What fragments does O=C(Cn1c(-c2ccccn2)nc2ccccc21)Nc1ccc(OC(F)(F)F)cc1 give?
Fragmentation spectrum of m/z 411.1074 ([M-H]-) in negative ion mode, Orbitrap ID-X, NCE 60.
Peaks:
- Tall: 194.071 [C12H8N3-]	208.087 [C13H10N3-]
- Medium: 84.990 [CF3O-]	206.071 [C13H8N3-]
- Short: 102.034 [C7H4N-]	142.040 [C8H4N3-]	176.032
